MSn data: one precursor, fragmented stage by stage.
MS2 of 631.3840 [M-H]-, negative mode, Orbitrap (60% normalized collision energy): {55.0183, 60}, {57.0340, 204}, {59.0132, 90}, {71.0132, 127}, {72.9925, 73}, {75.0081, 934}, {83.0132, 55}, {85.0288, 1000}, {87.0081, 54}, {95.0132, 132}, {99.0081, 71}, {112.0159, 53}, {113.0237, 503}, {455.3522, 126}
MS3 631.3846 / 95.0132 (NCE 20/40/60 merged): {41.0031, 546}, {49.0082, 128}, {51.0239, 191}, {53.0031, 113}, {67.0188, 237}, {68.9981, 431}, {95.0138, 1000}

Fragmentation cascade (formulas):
C36H55O9-, minus C31H52O7 gives C5H3O2-
- Assigned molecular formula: C36H56O9
- What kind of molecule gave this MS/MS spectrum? Terpene glycosides
- Name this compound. Calenduloside E
- Structure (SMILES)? OC(=O)C1OC(OC2CCC3(C)C(CCC4(C)C3CC=C3C5CC(C)(C)CCC5(C(=O)O)CCC34C)C2(C)C)C(O)C(O)C1O
- In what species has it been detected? Hedera taurica, Aralia elata, Hedera helix, Hedera canariensis, among others
